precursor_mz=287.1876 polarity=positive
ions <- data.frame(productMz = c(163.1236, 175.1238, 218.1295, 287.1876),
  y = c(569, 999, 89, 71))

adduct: [M+H]+
candidate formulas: C14H27N2O2P (-2.4 ppm), C16H22N4O (+3.4 ppm), C11H22F4N4 (+7.9 ppm), C9H19FN10 (+8.8 ppm); 11 CHNOPSFCl formulas within 10 ppm
formula: C16H22N4O
precursor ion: C16H23N4O+
fragments: 218.1295 C12H16N3O+, 175.1238 C11H15N2+, 163.1236 C10H15N2+
groups: urea; pyridine; pyrrolidine; alkyne
smiles: CC#CCNC(=O)NCc1ccc(C)nc1N1CCCC1
name: 3-(but-2-yn-1-yl)-1-{[6-methyl-2-(pyrrolidin-1-yl)pyridin-3-yl]methyl}urea
instrument: Bruker timsTOF Pro 2
collision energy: 20 eV
